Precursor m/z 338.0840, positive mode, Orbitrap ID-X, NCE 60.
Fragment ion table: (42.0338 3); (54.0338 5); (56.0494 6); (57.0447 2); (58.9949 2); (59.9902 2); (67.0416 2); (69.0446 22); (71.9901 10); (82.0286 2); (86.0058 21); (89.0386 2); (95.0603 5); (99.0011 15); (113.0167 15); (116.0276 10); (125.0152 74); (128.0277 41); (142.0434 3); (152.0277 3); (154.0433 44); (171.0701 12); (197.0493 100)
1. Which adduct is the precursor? [M+H]+
2. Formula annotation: C14H16ClN5OS
3. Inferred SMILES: Cc1nnc(N2CC(NC(=O)NCc3ccc(Cl)cc3)C2)s1
